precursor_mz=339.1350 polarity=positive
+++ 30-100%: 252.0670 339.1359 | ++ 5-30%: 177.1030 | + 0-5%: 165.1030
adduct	[M+H]+
formula	C19H18N2O4
precursor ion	C19H19N2O4+
rdbe	12
groups	amide, lactam, benzene ring, morpholine
smiles	O=C(c1ccc2c(c1)N(C)C(=O)c1ccccc1O2)N1CCOCC1
instrument	Orbitrap ID-X
collision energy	NCE 20
